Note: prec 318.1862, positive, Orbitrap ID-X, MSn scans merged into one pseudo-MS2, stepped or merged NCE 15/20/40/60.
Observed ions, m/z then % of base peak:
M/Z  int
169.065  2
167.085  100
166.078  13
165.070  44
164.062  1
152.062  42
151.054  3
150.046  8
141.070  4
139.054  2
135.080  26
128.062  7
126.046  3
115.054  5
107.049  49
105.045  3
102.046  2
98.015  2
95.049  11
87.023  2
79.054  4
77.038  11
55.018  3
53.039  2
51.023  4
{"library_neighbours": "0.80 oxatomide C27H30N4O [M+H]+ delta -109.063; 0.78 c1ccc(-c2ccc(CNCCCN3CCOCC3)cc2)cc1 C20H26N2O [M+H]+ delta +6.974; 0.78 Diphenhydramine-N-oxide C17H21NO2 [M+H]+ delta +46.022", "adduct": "[M+H]+", "neutral_mass": "317.1780", "formula": "C22H23NO", "precursor_ion": "C22H24NO+", "name": "N-benzhydryl-N-(4-ethoxybenzyl)amine", "smiles": "CCOc1ccc(CNC(c2ccccc2)c2ccccc2)cc1"}
